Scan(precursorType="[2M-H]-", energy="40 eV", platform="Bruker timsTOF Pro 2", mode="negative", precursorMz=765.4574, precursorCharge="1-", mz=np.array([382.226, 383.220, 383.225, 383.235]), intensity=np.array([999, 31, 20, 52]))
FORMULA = C21H29N5O2
RDBE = 10
